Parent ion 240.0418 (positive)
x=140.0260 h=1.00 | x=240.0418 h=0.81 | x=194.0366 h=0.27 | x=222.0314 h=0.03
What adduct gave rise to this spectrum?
[M+H]+
Possible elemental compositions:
C11H10ClNO3 (-1.7 ppm), C6H11Cl2N5O (+1.9 ppm), C7H8F3N3OS (+2.1 ppm), C6H7F2N3O5 (-3.6 ppm); 10 CHNOPSFCl formulas within 5 ppm
Empirical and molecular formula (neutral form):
C11H10ClNO3
List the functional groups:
carboxylic acid; lactam; benzene ring; aryl chloride
Name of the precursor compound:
1-(2-chlorophenyl)-5-oxopyrrolidine-3-carboxylic acid
Connectivity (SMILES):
O=C(O)C1CC(=O)N(c2ccccc2Cl)C1
Instrument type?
Orbitrap ID-X
Collision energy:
NCE 20%
